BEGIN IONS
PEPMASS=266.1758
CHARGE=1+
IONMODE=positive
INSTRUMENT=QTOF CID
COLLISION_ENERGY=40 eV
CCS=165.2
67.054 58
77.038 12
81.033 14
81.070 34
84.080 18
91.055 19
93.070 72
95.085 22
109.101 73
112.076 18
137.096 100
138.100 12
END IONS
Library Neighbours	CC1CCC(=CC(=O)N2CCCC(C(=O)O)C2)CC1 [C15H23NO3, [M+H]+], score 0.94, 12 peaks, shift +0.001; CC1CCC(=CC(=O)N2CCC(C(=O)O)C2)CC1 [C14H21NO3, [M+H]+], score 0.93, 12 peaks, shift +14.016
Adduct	[M+H]+
Formula	C15H23NO3
Fragments	137.096 C9H13O+; 109.101 C8H13+; 93.070 C7H9+
Rdbe	5
Smiles	CC1CCC(=CC(=O)N2CCC(C)(C(=O)O)C2)CC1
